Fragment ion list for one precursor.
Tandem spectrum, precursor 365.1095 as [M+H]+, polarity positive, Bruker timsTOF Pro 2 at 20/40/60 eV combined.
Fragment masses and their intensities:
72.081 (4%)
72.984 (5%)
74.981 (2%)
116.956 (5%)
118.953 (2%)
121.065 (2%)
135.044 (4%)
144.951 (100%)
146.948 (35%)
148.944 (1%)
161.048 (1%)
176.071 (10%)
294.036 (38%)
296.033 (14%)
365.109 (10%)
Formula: C18H21ClN2O2S
Smiles: COc1ccccc1C(CNC(=O)c1ccc(Cl)s1)N1CCCC1
